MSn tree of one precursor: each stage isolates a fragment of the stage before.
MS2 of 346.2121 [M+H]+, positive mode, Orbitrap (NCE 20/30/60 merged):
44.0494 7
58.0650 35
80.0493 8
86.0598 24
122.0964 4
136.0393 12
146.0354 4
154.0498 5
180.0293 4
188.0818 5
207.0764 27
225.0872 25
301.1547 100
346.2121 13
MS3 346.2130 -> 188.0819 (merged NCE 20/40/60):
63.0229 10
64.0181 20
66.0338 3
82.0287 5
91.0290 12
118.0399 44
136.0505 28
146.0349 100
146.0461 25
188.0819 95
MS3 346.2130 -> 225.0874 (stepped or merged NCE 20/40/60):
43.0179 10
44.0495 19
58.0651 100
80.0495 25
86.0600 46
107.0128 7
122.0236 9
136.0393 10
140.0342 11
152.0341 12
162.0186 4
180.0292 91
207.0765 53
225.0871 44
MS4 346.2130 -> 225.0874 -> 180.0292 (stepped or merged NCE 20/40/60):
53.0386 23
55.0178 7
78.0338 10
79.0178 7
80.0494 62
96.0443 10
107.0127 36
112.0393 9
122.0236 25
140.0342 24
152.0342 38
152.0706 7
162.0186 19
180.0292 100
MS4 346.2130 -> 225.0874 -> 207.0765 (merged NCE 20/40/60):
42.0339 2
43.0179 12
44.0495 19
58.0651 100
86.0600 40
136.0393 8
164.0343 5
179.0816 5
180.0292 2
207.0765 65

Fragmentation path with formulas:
C19H28N3O3+ -(C9H18O2)-> C10H10N3O+
Identify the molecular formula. C19H27N3O3
Molecular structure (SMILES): CN(C)C(=O)Cn1cccc(C(=O)N2CCCC(C3CCC3)C2)c1=O
